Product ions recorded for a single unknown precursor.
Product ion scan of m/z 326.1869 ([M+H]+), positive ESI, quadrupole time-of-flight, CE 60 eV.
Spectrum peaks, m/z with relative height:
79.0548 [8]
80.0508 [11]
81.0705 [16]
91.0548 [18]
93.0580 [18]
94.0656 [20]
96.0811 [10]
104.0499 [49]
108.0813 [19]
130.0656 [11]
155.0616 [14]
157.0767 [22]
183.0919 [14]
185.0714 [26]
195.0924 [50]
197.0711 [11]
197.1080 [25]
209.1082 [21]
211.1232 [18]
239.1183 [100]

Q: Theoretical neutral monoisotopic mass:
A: 325.1790
Q: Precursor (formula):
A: C19H24N3O2+
Q: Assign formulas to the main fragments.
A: 239.1183 C15H15N2O+, 197.1080 C13H13N2+, 195.0924 C13H11N2+, 185.0714 C11H9N2O+, 157.0767 C10H9N2+
Q: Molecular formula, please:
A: C19H23N3O2
Q: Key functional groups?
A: amide; alcohol; benzene ring; imidazole
Q: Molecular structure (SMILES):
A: O=C(c1nc(-c2ccccc2)n2c1CCCCC2)N1CC(CO)C1
